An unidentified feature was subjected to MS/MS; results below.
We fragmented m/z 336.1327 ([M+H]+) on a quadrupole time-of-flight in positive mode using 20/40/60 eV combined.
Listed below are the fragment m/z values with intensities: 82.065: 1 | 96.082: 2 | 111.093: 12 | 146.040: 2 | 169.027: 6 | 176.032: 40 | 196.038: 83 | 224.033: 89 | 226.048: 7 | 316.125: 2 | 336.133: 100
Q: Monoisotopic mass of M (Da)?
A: 335.1245
Q: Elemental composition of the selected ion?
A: C17H17F3N3O+
Q: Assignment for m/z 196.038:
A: C10H5F3N+
Q: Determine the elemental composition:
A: C17H16F3N3O
Q: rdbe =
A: 10
Q: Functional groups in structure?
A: amide; secondary amine; benzene ring; pyridine; pyrrolidine; trifluoromethyl
Q: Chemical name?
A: 3-[(3aS,6aS)-octahydropyrrolo[2,3-c]pyrrole-1-carbonyl]-4-(trifluoromethyl)quinoline
Q: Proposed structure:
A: O=C(c1cnc2ccccc2c1C(F)(F)F)N1CCC2CNCC21
